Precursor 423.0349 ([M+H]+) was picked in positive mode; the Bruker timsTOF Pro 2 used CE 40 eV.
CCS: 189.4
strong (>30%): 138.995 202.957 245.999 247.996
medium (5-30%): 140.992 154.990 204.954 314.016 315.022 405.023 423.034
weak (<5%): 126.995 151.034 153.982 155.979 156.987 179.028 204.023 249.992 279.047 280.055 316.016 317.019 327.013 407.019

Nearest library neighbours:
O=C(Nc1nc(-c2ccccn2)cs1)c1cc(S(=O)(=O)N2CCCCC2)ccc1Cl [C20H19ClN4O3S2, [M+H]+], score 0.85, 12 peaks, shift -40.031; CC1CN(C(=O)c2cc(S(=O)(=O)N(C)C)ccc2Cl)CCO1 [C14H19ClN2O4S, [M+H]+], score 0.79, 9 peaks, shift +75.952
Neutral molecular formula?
C17H15ClN4O3S2
Write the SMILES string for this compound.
CN(C)S(=O)(=O)c1ccc(Cl)c(C(=O)Nc2nc(-c3ccccn3)cs2)c1
